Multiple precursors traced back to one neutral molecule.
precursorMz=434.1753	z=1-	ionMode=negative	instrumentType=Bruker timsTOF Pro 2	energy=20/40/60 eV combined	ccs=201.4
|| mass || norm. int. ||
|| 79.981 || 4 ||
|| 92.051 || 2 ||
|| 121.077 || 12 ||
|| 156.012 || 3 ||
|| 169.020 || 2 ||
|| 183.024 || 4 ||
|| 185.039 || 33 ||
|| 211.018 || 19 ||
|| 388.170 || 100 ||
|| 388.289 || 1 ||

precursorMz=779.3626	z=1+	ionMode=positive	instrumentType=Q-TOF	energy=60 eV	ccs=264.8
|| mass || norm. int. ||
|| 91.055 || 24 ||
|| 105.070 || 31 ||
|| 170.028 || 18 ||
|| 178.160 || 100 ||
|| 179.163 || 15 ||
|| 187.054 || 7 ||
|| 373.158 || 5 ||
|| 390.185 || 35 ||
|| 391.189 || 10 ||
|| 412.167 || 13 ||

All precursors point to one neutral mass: 389.1771 from 434.1753 as [M+HCOO]-, 389.1777 from 779.3626 as [2M+H]+.
Q: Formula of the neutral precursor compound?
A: C20H27N3O3S
Q: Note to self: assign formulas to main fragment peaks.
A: from the [M+HCOO]- precursor, 388.170 C20H26N3O3S-, 211.018 C8H7N2O3S-, 185.039 C7H9N2O2S-, 121.077 C7H9N2-, 79.981 H2NO2S-
Q: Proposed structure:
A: CC(C)C(CNC(=O)NCc1cccc(S(N)(=O)=O)c1)Cc1ccccc1
